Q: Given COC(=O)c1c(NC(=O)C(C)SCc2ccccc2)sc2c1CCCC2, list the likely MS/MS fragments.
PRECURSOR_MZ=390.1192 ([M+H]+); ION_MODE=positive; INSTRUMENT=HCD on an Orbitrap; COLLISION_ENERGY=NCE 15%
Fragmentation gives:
mz,intensity
91.0542,9
151.0576,6
180.0478,5
206.0639,6
212.0742,16
234.0586,100
358.0931,97
390.1194,16
